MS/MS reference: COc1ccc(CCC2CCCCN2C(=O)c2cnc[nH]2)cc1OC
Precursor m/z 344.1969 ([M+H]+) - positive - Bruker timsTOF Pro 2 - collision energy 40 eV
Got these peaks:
151.076 999 C9H11O2+
95.024 683 C4H3N2O+
177.091 174 C11H13O2+
191.107 163 C12H15O2+
250.180 143 C15H24NO2+
233.154 91 C15H21O2+
95.086 60 C7H11+
201.128 60 C14H17O+
124.051 42 C5H6N3O+
160.088 40 C9H10N3+
107.049 39 C7H7O+
165.092 37 C10H13O2+
202.135 33
112.113 33 C7H14N+
136.052 30 C6H6N3O+
108.057 24 C5H6N3+
CCS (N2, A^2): 176.8
